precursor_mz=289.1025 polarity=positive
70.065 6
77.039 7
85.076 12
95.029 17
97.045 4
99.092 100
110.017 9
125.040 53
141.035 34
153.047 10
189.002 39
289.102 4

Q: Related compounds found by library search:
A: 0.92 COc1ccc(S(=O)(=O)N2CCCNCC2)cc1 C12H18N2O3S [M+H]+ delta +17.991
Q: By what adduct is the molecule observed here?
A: [M+H]+
Q: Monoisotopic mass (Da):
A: 288.0944
Q: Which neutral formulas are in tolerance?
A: C7H12F4N6O2 (-2.0 ppm), C12H17FN2O3S (+2.9 ppm), C8H17FN2O8 (-5.8 ppm), C11H20Cl2F2N2 (-6.7 ppm); 45 CHNOPSFCl formulas within 10 ppm
Q: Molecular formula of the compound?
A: C12H17FN2O3S
Q: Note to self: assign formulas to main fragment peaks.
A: 189.002 C7H6FO3S+, 125.040 C7H6FO+, 99.092 C5H11N2+, 95.029 C6H4F+, 85.076 C4H9N2+
Q: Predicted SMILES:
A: COc1ccc(S(=O)(=O)N2CCCNCC2)cc1F
Q: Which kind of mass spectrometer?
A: Bruker timsTOF Pro 2
Q: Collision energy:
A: 40 eV
Q: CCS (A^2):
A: 164.6
